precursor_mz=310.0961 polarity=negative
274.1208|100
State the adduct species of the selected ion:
[M+Cl]-
Neutral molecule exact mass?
275.1270
Suggest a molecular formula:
C14H17N3O3
Note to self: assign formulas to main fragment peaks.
274.1208 C14H16N3O3-
Notes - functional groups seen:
amide; phenol; benzene ring
Best-matching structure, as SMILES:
CCc1ccc(O)c(NC(=O)CCc2nc(C)no2)c1
Which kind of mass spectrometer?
Orbitrap ID-X
Which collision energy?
NCE 15
